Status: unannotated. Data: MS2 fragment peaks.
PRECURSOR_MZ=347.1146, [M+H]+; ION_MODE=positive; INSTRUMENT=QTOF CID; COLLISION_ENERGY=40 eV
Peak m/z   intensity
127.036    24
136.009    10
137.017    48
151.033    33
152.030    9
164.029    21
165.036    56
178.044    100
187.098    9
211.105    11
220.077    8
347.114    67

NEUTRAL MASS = 346.1064
PRECURSOR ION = C17H17F2N4S+
FRAGMENTS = 178.044 C8H8N3S+; 165.036 C7H7N3S+; 137.017 C6H5N2S+
FORMULA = C17H16F2N4S
RDBE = 11
GROUPS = tertiary amine, aniline nitrogen, benzene ring, piperazine, thiophene, pyrimidine, aryl fluoride
SMILES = Fc1cccc(CN2CCN(c3ncnc4ccsc34)CC2)c1F
